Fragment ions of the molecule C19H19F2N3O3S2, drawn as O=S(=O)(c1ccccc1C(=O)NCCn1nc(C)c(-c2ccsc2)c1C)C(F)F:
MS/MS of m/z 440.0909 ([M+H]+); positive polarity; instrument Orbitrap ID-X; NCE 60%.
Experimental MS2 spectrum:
**S > 30 %** 117.0569,147.0675,150.0005,151.9923,170.9908,179.0632,194.0267,262.0344
**M 5–30 %** 105.0331,153.0001,168.0112,168.9951,178.0557,198.0018,204.0714,218.0081
